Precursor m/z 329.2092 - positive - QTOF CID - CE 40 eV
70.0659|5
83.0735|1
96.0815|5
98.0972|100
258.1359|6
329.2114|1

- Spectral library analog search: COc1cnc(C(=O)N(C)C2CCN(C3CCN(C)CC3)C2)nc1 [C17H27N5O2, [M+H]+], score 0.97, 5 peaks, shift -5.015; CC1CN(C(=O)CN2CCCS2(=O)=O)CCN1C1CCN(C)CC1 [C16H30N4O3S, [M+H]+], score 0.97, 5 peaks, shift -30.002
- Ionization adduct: [M+H]+
- What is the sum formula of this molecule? C17H24N6O
- Calculated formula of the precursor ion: C17H25N6O+
- What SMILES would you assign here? C1CN(C)CCC1N1CCC(NC(=O)c2cc3ncccn3n2)C1
